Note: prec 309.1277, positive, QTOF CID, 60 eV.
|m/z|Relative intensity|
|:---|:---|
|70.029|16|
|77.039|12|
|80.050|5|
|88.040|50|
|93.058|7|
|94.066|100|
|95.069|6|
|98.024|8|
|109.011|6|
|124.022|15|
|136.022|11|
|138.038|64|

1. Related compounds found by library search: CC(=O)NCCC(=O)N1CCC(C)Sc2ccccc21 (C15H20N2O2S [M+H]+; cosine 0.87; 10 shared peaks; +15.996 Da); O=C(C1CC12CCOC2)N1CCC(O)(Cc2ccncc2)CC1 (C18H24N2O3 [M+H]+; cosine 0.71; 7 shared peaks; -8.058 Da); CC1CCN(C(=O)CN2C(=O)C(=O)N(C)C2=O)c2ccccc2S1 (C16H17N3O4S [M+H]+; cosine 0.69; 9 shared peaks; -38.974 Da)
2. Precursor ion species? [M+H]+
3. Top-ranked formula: C15H20N2O3S
4. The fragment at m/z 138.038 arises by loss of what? C8H13NO3
5. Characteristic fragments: 77.039 = phenyl
6. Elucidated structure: CC1CCN(C(=O)CCNC(=O)OC)c2ccccc2S1
